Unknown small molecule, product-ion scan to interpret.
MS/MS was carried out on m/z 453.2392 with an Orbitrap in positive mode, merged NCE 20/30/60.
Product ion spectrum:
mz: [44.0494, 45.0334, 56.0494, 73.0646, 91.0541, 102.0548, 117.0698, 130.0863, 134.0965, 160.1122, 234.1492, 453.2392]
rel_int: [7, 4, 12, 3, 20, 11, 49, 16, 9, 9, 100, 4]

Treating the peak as [M+H]+ leaves a neutral of 453.2392 - 1.0073 = 452.2319 Da.
The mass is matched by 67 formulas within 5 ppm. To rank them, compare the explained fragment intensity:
C19H32N8O3S +0.3 ppm, 100%
C23H33FN2O6 -0.8 ppm, 100%
C26H32N2O5 +1.8 ppm, 100%
Result: C26H32N2O5 (+1.8 ppm, RDBE 12). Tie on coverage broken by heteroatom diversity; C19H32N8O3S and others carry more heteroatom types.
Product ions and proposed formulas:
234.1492 C14H20NO2+, loss of C12H13NO3
160.1122 C11H14N+, loss of C15H19NO5
134.0965 C9H12N+, loss of C17H21NO5
130.0863 C6H12NO2+, loss of C20H21NO3
117.0698 C9H9+, loss of C17H24N2O5
102.0548 C4H8NO2+, loss of C22H25NO3
91.0541 C7H7+, loss of C19H26N2O5; benzyl/tropylium
56.0494 C3H6N+, loss of C23H27NO5
44.0494 C2H6N+, loss of C24H27NO5
Conclusion: Delapril, C26H32N2O5, CCOC(=O)C(CCc1ccccc1)NC(C)C(=O)N(CC(=O)O)C1Cc2ccccc2C1.
Stereochemical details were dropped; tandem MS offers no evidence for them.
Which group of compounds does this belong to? Organic acids and derivatives > Peptidomimetics > Peptoid-peptide hybrids
